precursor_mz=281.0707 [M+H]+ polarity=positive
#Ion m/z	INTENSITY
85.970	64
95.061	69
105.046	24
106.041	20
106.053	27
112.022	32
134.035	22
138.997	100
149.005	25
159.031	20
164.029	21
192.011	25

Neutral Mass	280.0630
Candidate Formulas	C12H18Cl2O3 (+0.4 ppm), C11H12N4O3S (+1.5 ppm), C11H10ClFN6 (-1.9 ppm); 42 CHNOPSFCl formulas within 10 ppm
Formula	C11H12N4O3S
Smiles	CC(C(=O)O)C(=O)Nc1nc(-c2cnn(C)c2)cs1
Instrument	Bruker timsTOF Pro 2
Collision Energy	60 eV
Ccs	162.8
